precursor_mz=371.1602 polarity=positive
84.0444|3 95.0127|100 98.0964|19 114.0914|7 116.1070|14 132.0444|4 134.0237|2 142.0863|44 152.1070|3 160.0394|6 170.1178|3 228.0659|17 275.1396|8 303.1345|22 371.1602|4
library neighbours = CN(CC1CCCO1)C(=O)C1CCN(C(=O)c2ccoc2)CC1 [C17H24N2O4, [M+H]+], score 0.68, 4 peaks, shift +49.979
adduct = [M+H]+
neutral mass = 370.1529
formula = C20H22N2O5
rdbe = 11
groups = amide, benzene ring, morpholine, furan
smiles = o1cccc1C(=O)N1CC(C(=O)N2CC(C)OC(C)C2)Oc2ccccc21
instrument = Orbitrap ID-X
collision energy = NCE 30%
